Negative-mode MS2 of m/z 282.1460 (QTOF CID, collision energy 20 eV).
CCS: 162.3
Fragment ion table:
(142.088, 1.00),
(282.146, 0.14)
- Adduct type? [M-H]-
- Which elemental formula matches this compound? C13H21N3O4
- Deduced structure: NC(=O)C1CC(NC(=O)N2CCCC(CC(=O)O)C2)C1
